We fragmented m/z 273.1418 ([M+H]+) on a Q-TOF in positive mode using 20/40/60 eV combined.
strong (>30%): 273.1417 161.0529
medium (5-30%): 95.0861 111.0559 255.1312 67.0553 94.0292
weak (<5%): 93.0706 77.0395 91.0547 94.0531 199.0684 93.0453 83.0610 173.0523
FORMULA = C13H18F2N2O2
SMILES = c1cc(NC2CCCC2(C)CO)ncc1OC(F)F
